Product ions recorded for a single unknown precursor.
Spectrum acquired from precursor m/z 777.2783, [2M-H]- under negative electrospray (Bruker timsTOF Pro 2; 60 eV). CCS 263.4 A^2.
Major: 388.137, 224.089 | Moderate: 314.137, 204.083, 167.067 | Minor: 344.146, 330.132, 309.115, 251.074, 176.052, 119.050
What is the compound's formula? C21H21F2NO4. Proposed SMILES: CN(Cc1ccc(OCC(=O)O)cc1)C(=O)C1(c2c(F)cccc2F)CCC1. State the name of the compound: 2-[4-({1-[1-(2,6-difluorophenyl)cyclobutyl]-N-methylformamido}methyl)phenoxy]acetic acid.
